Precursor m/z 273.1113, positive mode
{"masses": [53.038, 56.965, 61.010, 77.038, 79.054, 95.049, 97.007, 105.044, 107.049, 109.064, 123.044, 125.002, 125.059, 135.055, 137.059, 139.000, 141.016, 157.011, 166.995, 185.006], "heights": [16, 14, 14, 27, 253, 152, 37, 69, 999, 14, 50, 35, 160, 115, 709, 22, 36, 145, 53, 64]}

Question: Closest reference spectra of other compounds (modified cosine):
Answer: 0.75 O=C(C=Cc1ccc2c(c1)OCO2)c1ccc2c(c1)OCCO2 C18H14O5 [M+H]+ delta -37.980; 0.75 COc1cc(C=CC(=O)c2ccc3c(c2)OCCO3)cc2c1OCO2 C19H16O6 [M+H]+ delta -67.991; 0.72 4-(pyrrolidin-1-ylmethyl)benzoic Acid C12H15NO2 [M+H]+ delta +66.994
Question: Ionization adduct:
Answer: [M+H]+
Question: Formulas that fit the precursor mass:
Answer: C14H18F2OS (-2.3 ppm), C16H16O4 (-3.1 ppm), C6H18Cl2N8 (+3.2 ppm), C9H21FN2O2S2 (+4.3 ppm); 14 CHNOPSFCl formulas within 5 ppm
Question: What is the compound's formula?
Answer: C16H16O4
Question: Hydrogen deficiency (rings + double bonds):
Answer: 9
Question: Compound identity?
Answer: Loureirin C
Question: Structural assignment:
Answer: c1cc(O)ccc1C(=O)CCc1ccc(O)cc1OC
Question: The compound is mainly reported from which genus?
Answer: Dracaena
Question: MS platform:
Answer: Orbitrap ID-X
Question: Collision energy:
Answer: NCE 60%
